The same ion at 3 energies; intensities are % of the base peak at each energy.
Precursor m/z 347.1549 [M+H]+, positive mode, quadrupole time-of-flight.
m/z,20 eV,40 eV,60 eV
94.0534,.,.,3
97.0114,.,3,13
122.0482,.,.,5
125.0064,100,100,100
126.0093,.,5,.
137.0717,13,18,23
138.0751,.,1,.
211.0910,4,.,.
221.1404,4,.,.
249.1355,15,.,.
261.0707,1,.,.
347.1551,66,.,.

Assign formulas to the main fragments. 249.1355 C12H17N4O2+; 137.0717 C7H9N2O+; 125.0064 C6H5OS+; 97.0114 C5H5S+. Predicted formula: C17H22N4O2S. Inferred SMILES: Cc1ccc(C(=O)N2CCN(C(=O)c3cc(C(C)C)[nH]n3)CC2)s1. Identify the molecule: 1-(5-methylthiophene-2-carbonyl)-4-[5-(propan-2-yl)-1H-pyrazole-3-carbonyl]piperazine.
